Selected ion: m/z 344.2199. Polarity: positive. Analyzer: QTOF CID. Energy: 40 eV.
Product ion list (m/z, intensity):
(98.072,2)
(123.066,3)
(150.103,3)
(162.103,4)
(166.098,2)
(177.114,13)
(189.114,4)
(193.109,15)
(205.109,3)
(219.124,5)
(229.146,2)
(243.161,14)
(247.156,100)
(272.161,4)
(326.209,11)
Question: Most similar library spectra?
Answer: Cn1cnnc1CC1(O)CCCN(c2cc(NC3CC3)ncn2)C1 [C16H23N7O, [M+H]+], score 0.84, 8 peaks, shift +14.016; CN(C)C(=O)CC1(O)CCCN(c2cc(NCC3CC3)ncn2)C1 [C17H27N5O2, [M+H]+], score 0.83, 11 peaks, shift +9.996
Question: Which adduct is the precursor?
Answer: [M+H]+
Question: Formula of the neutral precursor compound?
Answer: C17H25N7O
Question: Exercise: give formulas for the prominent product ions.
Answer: 326.209 C17H24N7+; 247.156 C13H19N4O+; 243.161 C14H19N4+; 219.124 C11H15N4O+; 193.109 C9H13N4O+; 189.114 C10H13N4+; 177.114 C9H13N4+; 162.103 C9H12N3+
Question: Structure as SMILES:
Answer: Cn1cnnc1CC1(O)CCCN(c2cc(NCC3CC3)ncn2)C1
